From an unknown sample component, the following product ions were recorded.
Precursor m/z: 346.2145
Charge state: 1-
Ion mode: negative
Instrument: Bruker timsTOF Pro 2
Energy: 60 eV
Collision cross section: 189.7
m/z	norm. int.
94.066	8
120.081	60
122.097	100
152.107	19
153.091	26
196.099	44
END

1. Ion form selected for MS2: [M-H]-
2. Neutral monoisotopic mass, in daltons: 347.2209
3. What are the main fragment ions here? 196.099 C10H14NO3-, 153.091 C9H13O2-, 152.107 C9H14NO-, 122.097 C8H12N-, 120.081 C8H10N-, 94.066 C6H8N-
4. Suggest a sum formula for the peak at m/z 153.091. C9H13O2-
5. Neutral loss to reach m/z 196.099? C9H14N2
6. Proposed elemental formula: C19H29N3O3
7. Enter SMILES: Cn1nc(C2CCCC2)cc1C(=O)NCC1CCC(CC(=O)O)CC1
